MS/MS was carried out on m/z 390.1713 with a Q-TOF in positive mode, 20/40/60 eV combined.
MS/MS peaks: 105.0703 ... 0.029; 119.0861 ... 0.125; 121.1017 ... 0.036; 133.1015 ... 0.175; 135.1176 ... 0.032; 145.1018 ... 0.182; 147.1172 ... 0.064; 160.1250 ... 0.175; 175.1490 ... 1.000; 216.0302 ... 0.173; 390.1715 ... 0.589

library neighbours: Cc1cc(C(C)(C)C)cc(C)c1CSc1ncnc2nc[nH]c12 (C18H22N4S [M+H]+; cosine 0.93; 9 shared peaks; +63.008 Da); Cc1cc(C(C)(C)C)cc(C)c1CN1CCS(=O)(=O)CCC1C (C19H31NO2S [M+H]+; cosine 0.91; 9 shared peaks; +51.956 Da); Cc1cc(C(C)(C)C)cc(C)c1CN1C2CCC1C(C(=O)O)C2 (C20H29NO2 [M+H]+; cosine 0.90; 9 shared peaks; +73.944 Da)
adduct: [M+Na]+
formula: C19H29NO4S
precursor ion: C19H29NNaO4S+
fragments: 175.1490 C13H19+; 145.1018 C11H13+; 133.1015 C10H13+
smiles: O=S1(=O)CCN(CC(=O)OCc2c(C)cc(C(C)(C)C)cc2C)CC1
